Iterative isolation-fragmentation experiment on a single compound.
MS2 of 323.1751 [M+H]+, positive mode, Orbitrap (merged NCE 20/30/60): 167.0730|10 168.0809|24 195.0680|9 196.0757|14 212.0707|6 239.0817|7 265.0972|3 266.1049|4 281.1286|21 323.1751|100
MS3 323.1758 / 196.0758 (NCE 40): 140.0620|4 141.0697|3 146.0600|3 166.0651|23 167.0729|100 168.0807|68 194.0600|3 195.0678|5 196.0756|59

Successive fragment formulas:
C20H23N2O2+, minus C7H13NO gives C13H10NO+
Question: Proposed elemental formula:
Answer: C20H22N2O2
Question: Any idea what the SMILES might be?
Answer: CCCCCCNC(=O)c1cc(-c2ccco2)nc2ccccc12
Question: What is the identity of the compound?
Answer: 2-(furan-2-yl)-N-hexylquinoline-4-carboxamide
